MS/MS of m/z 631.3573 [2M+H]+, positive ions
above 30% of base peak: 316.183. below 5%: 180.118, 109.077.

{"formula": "C18H22FN3O", "groups": "amide, benzene ring, piperidine, pyrazole, aryl fluoride", "smiles": "Cc1n[nH]c(C)c1CC(=O)N1CCC(c2ccccc2F)CC1", "instrument": "Bruker timsTOF Pro 2", "collision_energy": "40 eV", "ccs": "270.0"}
